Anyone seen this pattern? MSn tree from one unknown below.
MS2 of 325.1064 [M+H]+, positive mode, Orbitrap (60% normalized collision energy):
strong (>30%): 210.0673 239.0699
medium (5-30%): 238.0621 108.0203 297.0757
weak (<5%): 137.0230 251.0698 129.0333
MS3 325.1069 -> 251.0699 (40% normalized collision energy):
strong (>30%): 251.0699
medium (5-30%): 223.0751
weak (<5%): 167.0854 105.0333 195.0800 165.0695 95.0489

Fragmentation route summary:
C19H17O5+ -(C3H6O2)-> C16H11O3+
- What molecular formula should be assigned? C19H16O5
- What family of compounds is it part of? Flavones
- Propose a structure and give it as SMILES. CCOC(=O)COc1ccc2c(=O)cc(-c3ccccc3)oc2c1
- Annotated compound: Efloxate
